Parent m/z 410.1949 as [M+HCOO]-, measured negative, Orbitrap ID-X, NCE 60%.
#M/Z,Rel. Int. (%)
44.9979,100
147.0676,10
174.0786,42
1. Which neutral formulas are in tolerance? C19H23N7O (+0.8 ppm), C11H24F5N7O (+1.2 ppm), C18H36ClNS2 (-2.9 ppm); 22 CHNOPSFCl formulas within 5 ppm
2. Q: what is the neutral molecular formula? C19H23N7O
3. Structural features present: amide, aniline nitrogen, benzene ring, piperazine, pyrimidine
4. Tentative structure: Cc1cc(N2CCN(C(=O)c3ccc(N(C)C)cc3)CC2)nc2nncn12
5. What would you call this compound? N,N-DIMETHYL-4-(4-{5-METHYL-[1,2,4]TRIAZOLO[4,3-A]PYRIMIDIN-7-YL}PIPERAZINE-1-CARBONYL)ANILINE
